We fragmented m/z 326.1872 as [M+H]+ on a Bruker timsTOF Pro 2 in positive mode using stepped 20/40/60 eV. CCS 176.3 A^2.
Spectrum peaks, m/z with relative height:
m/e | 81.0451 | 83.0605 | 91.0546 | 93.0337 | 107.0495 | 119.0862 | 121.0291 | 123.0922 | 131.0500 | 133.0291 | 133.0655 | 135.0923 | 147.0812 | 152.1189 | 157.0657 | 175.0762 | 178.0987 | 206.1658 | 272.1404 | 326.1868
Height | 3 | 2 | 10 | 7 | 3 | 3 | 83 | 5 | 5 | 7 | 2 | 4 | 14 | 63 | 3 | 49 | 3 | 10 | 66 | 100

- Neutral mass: 325.1790
- What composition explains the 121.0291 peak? C7H5O2+
- From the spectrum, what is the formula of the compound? C19H23N3O2
- Total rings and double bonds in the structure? 10
- What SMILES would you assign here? O=C(c1ccccc1OC1CCC1)N1CCCC(c2ccn[nH]2)C1
